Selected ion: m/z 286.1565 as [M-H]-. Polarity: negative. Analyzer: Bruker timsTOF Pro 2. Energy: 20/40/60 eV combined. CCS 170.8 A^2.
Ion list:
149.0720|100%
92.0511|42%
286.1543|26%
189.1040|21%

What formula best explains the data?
C16H21N3O2
Structure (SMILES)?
CCC(NCC(=O)Nc1ccccc1)c1c(C)noc1C
